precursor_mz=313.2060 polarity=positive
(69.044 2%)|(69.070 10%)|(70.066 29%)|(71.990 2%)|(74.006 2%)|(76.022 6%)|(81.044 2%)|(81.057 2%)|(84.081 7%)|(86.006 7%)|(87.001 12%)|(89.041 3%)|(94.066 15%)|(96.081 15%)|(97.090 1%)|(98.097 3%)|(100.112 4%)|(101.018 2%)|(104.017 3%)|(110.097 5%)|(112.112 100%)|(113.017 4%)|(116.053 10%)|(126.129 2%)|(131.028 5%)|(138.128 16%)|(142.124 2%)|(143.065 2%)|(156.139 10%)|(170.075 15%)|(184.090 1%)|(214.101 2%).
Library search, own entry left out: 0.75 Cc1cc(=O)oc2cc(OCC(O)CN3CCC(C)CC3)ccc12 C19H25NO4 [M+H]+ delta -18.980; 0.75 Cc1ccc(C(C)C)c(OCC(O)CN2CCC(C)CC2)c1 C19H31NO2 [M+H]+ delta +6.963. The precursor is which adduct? [M+H]+. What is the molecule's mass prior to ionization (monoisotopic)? 312.1984. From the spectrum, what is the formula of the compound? C15H28N4OS. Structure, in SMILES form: CC1CCN(CC(O)CNc2nc(C(C)(C)C)ns2)CC1. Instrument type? Bruker timsTOF Pro 2. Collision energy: 60 eV. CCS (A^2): 179.1.
